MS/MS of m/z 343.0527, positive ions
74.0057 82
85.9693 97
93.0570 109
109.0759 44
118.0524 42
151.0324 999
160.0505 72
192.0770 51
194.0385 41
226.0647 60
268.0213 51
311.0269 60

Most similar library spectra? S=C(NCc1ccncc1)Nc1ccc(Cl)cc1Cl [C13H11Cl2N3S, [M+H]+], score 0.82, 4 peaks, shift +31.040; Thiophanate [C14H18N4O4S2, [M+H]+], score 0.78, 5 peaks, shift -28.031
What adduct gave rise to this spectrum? [M+H]+
If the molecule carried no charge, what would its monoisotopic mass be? 342.0456
Formulas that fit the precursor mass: C12H14N4O4S2 (-0.7 ppm), C12H20ClO5PS (-1.0 ppm), C13H20Cl2O4S (-1.5 ppm), C13H7FN8OS (+2.0 ppm); 61 CHNOPSFCl formulas within 5 ppm
Proposed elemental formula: C12H14N4O4S2
Which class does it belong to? Benzene and substituted derivatives
Inferred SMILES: COC(=O)N=C(S)Nc1ccccc1NC(S)=NC(=O)OC
Instrument: Orbitrap ID-X
Which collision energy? merged NCE 15/20/60
